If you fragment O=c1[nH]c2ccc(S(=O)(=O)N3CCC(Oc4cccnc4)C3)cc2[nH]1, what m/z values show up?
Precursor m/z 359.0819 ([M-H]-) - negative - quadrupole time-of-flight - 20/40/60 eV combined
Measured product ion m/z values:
132.0336(98) 148.0279(19) 195.9944(8) 359.0836(100)
Collision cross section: 176.4
